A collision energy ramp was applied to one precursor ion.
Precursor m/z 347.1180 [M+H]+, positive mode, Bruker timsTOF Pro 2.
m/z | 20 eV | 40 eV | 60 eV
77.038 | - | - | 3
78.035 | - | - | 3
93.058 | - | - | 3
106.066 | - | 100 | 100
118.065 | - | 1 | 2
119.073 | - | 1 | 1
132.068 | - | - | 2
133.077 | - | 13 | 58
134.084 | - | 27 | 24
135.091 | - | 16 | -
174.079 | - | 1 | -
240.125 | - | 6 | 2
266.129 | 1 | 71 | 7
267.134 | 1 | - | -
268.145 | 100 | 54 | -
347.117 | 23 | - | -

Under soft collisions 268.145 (C16H18N3O+) leads; under hard collisions 106.066 (C7H8N+) leads.
For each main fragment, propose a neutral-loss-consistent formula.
268.145 C16H18N3O+, 266.129 C16H16N3O+, 135.091 C8H11N2+, 134.084 C8H10N2+, 133.077 C8H9N2+, 106.066 C7H8N+
Which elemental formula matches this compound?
C16H18N4O3S
Write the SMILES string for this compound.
NS(=O)(=O)N1CCc2ccc(NC(=O)CCc3ccncc3)cc21
